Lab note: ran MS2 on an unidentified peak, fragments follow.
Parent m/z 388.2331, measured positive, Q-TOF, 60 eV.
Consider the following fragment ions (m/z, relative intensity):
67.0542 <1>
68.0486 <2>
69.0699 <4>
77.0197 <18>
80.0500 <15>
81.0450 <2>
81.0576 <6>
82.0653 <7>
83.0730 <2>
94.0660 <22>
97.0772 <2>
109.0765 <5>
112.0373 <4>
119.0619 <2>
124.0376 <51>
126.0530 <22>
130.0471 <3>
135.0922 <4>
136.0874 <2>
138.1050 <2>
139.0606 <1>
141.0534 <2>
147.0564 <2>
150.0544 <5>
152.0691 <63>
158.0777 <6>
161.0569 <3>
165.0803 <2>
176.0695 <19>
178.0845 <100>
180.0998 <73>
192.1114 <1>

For [M+H]+ the neutral molecule weighs 388.2331 - 1.0073 = 387.2258.
44 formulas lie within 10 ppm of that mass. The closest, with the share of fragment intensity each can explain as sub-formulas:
C14H30N9O2P -0.5 ppm, 95%
C20H29N5O3 -3.1 ppm, 95%
C18H28F3N5O +3.2 ppm, 100%
C18H34ClN5S +9.0 ppm, 93%
For C18H28F3N5O, m/z 77.0197 corresponds to C3H3F2+; C20H29N5O3 offers no such fragment.
Scoring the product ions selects C18H28F3N5O (mass error +3.2 ppm, RDBE 6).
Diagnostic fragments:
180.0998 C8H13F3N+, loss of C10H16N4O
178.0845 C8H11F3N+, loss of C10H18N4O
176.0695 C8H9F3N+, loss of C10H20N4O
152.0691 C6H9F3N+, loss of C12H20N4O
126.0530 C4H7F3N+, loss of C14H22N4O
124.0376 C4H5F3N+, loss of C14H24N4O
77.0197 C3H3F2+, loss of C15H26FN5O
Cleavage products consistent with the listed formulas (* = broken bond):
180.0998 *C1CCN(CCC(F)(F)F)CC1
178.0845 *C1CCN(CCC(F)(F)F)CC1
The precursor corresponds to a C18H28F3N5O species with structure CCn1cc(C2NC(=O)CCC2NC2CCN(CCC(F)(F)F)CC2)cn1.
